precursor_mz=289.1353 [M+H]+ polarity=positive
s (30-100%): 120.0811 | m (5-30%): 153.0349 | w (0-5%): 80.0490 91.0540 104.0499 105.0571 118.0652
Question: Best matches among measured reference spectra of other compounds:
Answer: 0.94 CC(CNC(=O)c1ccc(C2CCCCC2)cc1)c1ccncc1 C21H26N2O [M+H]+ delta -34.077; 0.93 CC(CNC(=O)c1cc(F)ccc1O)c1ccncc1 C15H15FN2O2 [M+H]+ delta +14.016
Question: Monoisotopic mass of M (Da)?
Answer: 288.1274
Question: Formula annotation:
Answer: C16H17FN2O2
Question: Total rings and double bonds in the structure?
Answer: 9
Question: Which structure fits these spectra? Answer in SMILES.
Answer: COc1ccc(F)cc1C(=O)NCC(C)c1ccncc1
Question: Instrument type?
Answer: Bruker timsTOF Pro 2
Question: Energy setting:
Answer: 40 eV
Question: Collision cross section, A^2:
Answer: 168.2
